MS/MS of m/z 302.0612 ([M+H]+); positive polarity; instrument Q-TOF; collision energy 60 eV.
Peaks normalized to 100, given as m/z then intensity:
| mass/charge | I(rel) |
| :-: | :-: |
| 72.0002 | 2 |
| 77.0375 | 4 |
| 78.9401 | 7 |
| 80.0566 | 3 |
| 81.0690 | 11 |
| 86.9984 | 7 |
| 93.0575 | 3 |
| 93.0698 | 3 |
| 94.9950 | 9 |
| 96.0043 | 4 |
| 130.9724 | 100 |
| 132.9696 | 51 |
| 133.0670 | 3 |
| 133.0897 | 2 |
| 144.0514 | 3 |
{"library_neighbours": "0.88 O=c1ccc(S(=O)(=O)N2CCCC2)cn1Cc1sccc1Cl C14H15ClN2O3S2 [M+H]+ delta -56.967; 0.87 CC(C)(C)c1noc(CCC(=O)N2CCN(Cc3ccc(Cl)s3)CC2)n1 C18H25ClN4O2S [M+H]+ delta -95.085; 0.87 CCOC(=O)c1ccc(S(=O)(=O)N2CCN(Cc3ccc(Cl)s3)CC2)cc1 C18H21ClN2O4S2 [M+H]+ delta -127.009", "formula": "C13H16ClNO3S", "smiles": "O=C(O)C1CCC(C(=O)NCc2ccc(Cl)s2)CC1", "name": "(1r,4r)-4-{[(5-chlorothiophen-2-yl)methyl]carbamoyl}cyclohexane-1-carboxylic acid"}
